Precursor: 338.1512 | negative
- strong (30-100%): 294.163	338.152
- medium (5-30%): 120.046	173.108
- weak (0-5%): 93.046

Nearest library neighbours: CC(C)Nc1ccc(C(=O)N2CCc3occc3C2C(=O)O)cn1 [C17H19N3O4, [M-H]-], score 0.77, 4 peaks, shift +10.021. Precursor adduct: [M-H]-. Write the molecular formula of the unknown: C19H21N3O3. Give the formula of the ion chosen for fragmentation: C19H20N3O3-. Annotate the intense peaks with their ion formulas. 294.163 C18H20N3O-; 173.108 C11H13N2-; 120.046 C7H6NO-; 93.046 C5H5N2-. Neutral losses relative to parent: CO2 (carbon dioxide) to 294.163. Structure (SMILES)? C(=O)(NCC1CCN(c2ccncc2)CC1)c1ccc(C(=O)O)cc1. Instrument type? Bruker timsTOF Pro 2. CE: 20 eV. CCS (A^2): 202.9.
